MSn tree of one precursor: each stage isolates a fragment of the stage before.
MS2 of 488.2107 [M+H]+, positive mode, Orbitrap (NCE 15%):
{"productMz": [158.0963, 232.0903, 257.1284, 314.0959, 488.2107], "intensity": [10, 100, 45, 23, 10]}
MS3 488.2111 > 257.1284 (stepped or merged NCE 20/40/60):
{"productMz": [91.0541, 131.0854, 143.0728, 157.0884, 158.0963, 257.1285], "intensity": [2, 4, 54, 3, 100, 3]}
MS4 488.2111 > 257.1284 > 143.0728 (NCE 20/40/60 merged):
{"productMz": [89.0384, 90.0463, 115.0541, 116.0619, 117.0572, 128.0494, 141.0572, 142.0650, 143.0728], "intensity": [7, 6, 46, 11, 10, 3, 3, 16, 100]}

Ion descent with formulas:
C27H30N5O2S+ -(C12H13N3S)-> C15H17N2O2+ -(C5H8NO2)-> C10H9N+
- Empirical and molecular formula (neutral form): C27H29N5O2S
- Proposed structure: Cc1ccc2[nH]cc(CCNC(=O)CCC(=O)N3CCSc4c3c(C)nn4-c3ccccc3)c2c1
